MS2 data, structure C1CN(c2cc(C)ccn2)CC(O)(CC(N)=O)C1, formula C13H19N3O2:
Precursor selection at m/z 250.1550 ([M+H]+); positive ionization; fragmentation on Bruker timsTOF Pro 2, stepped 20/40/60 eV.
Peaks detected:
s, >30%	92.050	121.077	187.124	232.145	250.156
m, 5-30%	77.039	79.054	109.076	145.078	146.086	147.092	159.093	171.093	172.100	187.087	189.138	191.118	215.119
w, <5%	133.077	173.107
Ion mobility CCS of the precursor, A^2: 151.4
